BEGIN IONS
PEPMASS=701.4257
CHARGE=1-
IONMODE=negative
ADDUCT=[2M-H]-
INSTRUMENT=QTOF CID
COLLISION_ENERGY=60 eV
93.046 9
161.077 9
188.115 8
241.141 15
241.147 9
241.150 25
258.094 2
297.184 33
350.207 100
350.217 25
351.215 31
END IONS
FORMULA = C19H25N7
FRAGMENTS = 350.207 C19H24N7-; 241.147 C14H17N4-; 93.046 C5H5N2-
SMILES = CCc1nc(CN2Cc3cnn(-c4ccncc4)c3CC(C)(C)C2)n[nH]1
